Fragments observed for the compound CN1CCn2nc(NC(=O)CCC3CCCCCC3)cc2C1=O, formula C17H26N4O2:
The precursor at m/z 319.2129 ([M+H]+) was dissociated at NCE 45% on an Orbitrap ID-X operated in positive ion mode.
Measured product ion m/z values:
m/e = 67.0539 79.0539 93.0696 96.0553 107.0854 109.1010 110.0711 122.0711 135.1168 167.0928 179.0930 193.1088 205.1089 319.2144
I = 0.08 0.03 0.05 0.02 0.03 0.02 0.22 0.03 0.04 1.00 0.02 0.03 0.04 0.03
